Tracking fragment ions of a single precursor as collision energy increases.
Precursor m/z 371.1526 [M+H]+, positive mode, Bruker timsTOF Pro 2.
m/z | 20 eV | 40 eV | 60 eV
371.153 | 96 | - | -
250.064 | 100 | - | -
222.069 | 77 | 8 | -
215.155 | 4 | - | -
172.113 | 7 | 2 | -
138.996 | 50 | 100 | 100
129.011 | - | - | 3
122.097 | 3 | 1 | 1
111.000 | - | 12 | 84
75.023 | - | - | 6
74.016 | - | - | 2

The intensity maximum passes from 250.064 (C13H13ClNO2+) at low energy to 138.996 (C7H4ClO+) at high energy.
Q: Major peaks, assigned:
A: 250.064 C13H13ClNO2+; 222.069 C12H13ClNO+; 138.996 C7H4ClO+; 111.000 C6H4Cl+
Q: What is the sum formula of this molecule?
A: C21H23ClN2O2
Q: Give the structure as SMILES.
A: CCc1ccc(NC(=O)C2CCN(C(=O)c3ccc(Cl)cc3)CC2)cc1
